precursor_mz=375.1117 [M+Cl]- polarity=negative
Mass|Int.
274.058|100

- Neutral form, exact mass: 340.1423
- Suggest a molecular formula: C19H20N2O4
- Structure, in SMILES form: CCc1cc(C(=O)Nc2ccc3c(c2)OC2(CCCC2)O3)cc(=O)[nH]1
- MS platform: Orbitrap ID-X
- Energy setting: 15% (normalized)
